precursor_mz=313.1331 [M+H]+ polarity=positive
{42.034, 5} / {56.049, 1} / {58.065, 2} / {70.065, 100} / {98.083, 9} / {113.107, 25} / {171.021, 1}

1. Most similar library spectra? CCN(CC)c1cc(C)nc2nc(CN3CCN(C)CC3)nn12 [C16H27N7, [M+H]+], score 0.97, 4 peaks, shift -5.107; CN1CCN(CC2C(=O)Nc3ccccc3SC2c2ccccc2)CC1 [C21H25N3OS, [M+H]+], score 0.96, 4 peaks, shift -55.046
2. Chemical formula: C13H20N4O3S
3. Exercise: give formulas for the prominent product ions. 113.107 C6H13N2+; 98.083 C5H10N2+; 70.065 C4H8N+; 42.034 C2H4N+
4. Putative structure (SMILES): CN1CCN(CC(=O)Nc2ccc(S(N)(=O)=O)cc2)CC1
5. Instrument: Orbitrap ID-X
6. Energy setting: NCE 60
